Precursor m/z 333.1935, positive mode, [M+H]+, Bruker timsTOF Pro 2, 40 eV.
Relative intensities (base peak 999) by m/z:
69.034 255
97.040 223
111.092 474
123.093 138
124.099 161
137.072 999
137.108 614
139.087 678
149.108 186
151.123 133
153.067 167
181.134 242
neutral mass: 332.1848
precursor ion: C17H25N4O3+
fragments: 139.087 C7H11N2O+; 137.108 C8H13N2+; 137.072 C7H9N2O+
formula: C17H24N4O3
rdbe: 8
groups: amide; pyrazole
smiles: CCc1onc(C)c1NC(=O)C1CCOC1c1c(C)nn(C)c1C
name: (2S,3S)-N-(5-ethyl-3-methyl-1,2-oxazol-4-yl)-2-(1,3,5-trimethyl-1H-pyrazol-4-yl)oxolane-3-carboxamide
